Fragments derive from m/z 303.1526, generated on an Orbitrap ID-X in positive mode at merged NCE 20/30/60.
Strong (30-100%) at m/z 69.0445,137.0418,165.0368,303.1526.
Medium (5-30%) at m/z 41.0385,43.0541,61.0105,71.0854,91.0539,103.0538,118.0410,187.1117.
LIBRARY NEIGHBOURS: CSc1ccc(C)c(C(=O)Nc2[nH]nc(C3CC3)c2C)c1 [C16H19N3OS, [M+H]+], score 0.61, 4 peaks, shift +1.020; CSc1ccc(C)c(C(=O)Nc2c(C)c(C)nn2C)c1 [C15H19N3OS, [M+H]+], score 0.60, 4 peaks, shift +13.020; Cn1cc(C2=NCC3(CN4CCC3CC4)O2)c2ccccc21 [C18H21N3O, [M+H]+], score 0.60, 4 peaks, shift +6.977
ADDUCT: [M+H]+
FORMULA: C17H22N2OS
CLASS: Phenol ethers
SMILES: c1cn(C(=CSC)c2ccccc2OCCCCC)cn1
NAME: Neticonazole
